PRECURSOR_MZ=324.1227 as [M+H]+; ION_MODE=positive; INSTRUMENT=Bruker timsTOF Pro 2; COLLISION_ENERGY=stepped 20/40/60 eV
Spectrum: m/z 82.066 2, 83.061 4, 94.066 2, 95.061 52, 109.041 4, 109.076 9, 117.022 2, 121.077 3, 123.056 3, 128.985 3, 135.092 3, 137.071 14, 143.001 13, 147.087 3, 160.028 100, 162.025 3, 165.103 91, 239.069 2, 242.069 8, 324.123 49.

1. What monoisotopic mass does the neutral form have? 323.1149
2. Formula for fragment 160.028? C5H7ClN3O+
3. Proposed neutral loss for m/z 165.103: C5H6ClN3O
4. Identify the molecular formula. C14H18ClN5O2
5. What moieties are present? methoxy; aniline nitrogen; pyrazole; pyrimidine; aryl chloride
6. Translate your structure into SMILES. n1c(OC)ncc(Cl)c1NC1CCCOC1c1cnn(C)c1
